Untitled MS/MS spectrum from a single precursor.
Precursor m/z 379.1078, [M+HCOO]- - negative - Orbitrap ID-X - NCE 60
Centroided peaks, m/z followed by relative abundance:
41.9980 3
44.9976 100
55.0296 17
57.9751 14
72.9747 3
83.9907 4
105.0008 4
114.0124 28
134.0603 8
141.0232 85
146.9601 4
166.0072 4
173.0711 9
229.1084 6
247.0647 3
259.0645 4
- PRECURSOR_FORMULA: C16H19N4O5S-
- Precursor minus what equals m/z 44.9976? C15H18N4O3S
- Proposed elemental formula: C15H18N4O3S
- Substructure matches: ester, amide, methoxy, thioether, benzene ring
- What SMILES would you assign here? COC(=O)CSc1nnc(CNC(=O)c2cccc(C)c2)n1C
